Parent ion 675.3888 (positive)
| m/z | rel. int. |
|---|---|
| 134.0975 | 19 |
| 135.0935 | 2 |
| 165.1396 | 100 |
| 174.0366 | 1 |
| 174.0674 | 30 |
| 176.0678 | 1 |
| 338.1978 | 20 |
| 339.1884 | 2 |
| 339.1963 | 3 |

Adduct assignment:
[2M+H]+
Neutral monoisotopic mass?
337.1903
Formula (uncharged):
C19H23N5O
Suggested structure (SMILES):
CN(C)c1cccc(CN(C)Cc2c(O)nnn2-c2ccccc2)c1
Instrument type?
Bruker timsTOF Pro 2
Energy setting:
40 eV
Collision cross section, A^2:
252.6
